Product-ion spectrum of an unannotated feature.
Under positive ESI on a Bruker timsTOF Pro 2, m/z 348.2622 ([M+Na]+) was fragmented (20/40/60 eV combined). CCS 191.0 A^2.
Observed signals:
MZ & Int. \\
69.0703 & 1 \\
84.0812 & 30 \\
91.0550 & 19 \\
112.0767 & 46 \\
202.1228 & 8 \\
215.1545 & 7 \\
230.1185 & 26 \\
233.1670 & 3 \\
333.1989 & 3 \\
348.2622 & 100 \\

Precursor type [M+Na]+; M(neutral) = 348.2622 - 22.9892 = 325.2730 Da.
Mass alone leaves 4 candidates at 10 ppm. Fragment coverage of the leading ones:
C18H35N3O2 +0.2 ppm, 54%
C11H32FN9O +4.9 ppm, 13%
C16H34F3N3 +7.7 ppm, 6%
C14H31N9 +8.4 ppm, 35%
m/z 112.0767 fits C6H10NO+ from C18H35N3O2 but has no sub-formula in C14H31N9.
C18H35N3O2 was retained as the molecular formula: +0.2 ppm, RDBE 3, best fragment agreement.
Sub-formulas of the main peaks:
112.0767 C6H10NO+, loss of C12H25N2NaO
84.0812 C5H10N+, loss of C13H25N2NaO2; tetrahydropyridinium (piperidine type)
Correct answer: CC(C)CC(NC(=O)C1CCN(C(=O)N(C)C)CC1)C(C)(C)C with formula C18H35N3O2
